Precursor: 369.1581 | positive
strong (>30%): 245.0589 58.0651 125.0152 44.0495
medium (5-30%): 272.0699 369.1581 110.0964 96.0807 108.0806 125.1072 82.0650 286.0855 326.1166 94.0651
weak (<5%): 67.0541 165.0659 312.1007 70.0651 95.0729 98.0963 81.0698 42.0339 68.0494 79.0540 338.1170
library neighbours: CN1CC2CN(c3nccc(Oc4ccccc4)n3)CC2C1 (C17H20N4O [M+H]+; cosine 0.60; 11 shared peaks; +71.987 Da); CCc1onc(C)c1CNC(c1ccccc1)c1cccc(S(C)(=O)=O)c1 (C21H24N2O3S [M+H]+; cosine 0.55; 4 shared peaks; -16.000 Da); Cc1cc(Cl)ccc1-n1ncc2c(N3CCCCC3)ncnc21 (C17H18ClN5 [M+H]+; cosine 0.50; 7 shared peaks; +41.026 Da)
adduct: [M+H]+
formula: C19H21ClN6
fragments: 272.0699 C13H11ClN5+, 245.0589 C12H10ClN4+, 125.0152 C7H6Cl+, 110.0964 C7H12N+, 108.0806 C7H10N+, 96.0807 C6H10N+, 58.0651 C3H8N+, 44.0495 C2H6N+
smiles: CN1CC2CN(c3ncnc4c3cnn4Cc3cccc(Cl)c3)CC2C1
instrument: Orbitrap ID-X
collision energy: 45% (normalized)
